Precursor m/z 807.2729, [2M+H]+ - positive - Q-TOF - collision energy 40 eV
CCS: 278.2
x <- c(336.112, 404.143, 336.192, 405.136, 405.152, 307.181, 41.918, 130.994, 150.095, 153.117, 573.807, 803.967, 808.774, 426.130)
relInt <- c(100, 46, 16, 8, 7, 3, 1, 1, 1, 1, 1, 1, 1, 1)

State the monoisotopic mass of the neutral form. 403.1332
Anyone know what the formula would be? C23H18FN3O3
Which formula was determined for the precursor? C46H37F2N6O6+
Major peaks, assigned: 336.112 C22H14N3O+
functional_groups: lactam; phenol; benzene ring; furan; pyrazole; aryl fluoride
Please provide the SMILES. Cc1ccc(O)c(-c2n[nH]c3c2C(c2ccccc2F)N(Cc2ccco2)C3=O)c1
